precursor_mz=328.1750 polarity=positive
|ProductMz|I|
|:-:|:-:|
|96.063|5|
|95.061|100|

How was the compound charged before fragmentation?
[M+H]+
Q: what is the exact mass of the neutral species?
327.1671
Which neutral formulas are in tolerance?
C10H26FN7S2 (+0.6 ppm), C12H21F4N5O (-1.5 ppm), C15H20F3N5 (+2.0 ppm), C20H25NOS (+6.2 ppm), C12H21N7O4 (+6.8 ppm); 27 CHNOPSFCl formulas within 10 ppm
What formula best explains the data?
C15H20F3N5
Interpreted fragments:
95.061 C5H7N2+
Double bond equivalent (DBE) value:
7
Elucidated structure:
CN(Cc1cnn(C)c1)CC1CCc2nc(C(F)(F)F)cn2C1
Which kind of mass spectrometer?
Bruker timsTOF Pro 2
Collision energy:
60 eV
CCS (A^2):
166.8
